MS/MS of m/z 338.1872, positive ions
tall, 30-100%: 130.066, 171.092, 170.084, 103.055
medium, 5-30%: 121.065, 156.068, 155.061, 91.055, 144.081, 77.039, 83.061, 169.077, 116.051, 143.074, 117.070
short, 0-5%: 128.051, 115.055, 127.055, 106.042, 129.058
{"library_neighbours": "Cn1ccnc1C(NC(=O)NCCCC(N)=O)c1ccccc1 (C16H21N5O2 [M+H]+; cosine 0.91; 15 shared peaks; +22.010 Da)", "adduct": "[M+H]+", "neutral_mass": "337.1790", "candidate_formulas": "C18H28NO3P (-2.2 ppm), C20H23N3O2 (+2.7 ppm), C17H27ClF3N (+4.5 ppm), C16H29ClFNO3 (-6.2 ppm), C15H23F4N3O (+6.5 ppm); 30 CHNOPSFCl formulas within 10 ppm", "formula": "C20H23N3O2", "fragments": "171.092 C11H11N2+; 170.084 C11H10N2+; 130.066 C9H8N+", "diagnostic_ions": "91.055 = benzyl/tropylium, 77.039 = phenyl", "smiles": "c1c(OC)ccc(OC)c1CNC(c1ccccc1)c1nccn1C", "instrument": "Bruker timsTOF Pro 2", "collision_energy": "60 eV", "ccs": "179.4"}
